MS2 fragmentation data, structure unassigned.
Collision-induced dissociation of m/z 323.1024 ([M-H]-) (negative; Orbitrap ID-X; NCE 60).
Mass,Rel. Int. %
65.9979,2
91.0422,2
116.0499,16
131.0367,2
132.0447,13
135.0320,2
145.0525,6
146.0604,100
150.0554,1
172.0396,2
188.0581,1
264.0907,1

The [M-H]- assignment implies a neutral mass of 323.1024 + 1.0073 = 324.1097 Da.
Accurate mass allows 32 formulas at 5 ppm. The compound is C18H16N2O4 (-4.1 ppm, 12 rings plus double bonds).
Annotated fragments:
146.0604 C9H8NO-, loss of C9H7NO3
145.0525 C9H7NO-, loss of C9H8NO3
132.0447 C8H6NO-, loss of C10H9NO3
116.0499 C8H6N-, loss of C10H9NO4
Final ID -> COC(=O)c1cccc(NC(=O)Cc2noc3ccc(C)cc23)c1 | C18H16N2O4
